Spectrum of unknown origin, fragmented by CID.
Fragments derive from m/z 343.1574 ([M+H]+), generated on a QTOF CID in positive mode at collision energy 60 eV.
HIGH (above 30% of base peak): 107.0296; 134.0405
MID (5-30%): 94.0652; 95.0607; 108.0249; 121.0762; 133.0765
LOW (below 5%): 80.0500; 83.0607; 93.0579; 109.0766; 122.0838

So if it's [M+H]+, the molecule itself is 343.1574 - 1.0073 = 342.1501 Da.
Accurate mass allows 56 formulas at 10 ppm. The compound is C18H19FN4O2 (+2.7 ppm, 11 rings plus double bonds).
Fragment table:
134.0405 C8H5FN+, loss of C10H15N3O2
121.0762 C7H9N2+, loss of C11H11FN2O2
107.0296 C7H4F+, loss of C11H16N4O2
95.0607 C5H7N2+, loss of C13H13FN2O2
94.0652 C6H8N+, loss of C12H12FN3O2
The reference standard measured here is (2R,3R)-N-[(4-cyano-3-fluorophenyl)methyl]-2-(1-methyl-1H-pyrazol-4-yl)oxane-3-carboxamide, C18H19FN4O2, Cn1cc(C2OCCCC2C(=O)NCc2ccc(C#N)c(F)c2)cn1.
